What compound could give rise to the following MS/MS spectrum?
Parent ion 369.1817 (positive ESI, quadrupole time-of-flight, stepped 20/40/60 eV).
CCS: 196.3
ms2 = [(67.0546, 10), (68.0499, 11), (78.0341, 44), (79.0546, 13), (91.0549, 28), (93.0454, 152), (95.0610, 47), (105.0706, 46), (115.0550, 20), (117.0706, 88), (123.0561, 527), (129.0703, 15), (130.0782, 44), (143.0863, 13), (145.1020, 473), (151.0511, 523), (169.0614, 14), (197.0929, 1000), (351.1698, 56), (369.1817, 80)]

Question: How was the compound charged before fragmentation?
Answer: [M+H]+
Question: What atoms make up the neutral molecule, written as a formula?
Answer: C21H24N2O4
Question: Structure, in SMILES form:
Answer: CCOC(=O)Cn1cccc(NC(=O)Cc2ccc3c(c2)CCCC3)c1=O
